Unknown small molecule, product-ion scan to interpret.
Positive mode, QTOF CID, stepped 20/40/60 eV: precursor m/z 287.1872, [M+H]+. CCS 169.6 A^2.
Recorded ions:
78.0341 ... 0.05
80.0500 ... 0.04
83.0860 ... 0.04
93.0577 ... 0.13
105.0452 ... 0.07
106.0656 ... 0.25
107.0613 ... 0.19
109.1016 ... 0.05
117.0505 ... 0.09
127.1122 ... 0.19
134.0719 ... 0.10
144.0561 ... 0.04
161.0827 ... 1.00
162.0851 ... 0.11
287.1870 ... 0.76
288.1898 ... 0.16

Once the [M+H]+ adduct is accounted for, M = 287.1872 - 1.0073 = 286.1799 Da.
My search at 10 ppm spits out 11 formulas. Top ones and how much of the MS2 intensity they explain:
C16H22N4O +2.0 ppm, 86%
C14H27N2O2P -3.8 ppm, 81%
C15H26O5 +6.6 ppm, 51%
Looks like C16H22N4O is the answer: fragments fit, +2.0 ppm, RDBE 8.
The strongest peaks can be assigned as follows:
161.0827 C8H9N4+, loss of C8H14O
134.0719 C7H8N3+, loss of C9H15NO
127.1122 C8H15O+, loss of C8H8N4
109.1016 C8H13+, loss of C8H10N4O
107.0613 C6H7N2+, loss of C10H16N2O
106.0656 C7H8N+, loss of C9H15N3O
105.0452 C6H5N2+, loss of C10H18N2O
93.0577 C6H7N+, loss of C10H16N3O
78.0341 C5H4N+, loss of C11H19N3O
Substructure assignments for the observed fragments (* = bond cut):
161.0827 *Nc1c[nH]nc1-c1ccccn1
127.1122 *C(C)CC1CCOCC1
78.0341 *c1ccccn1
The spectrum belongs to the C16H22N4O compound CC(CC1CCOCC1)Nc1c[nH]nc1-c1ccccn1.
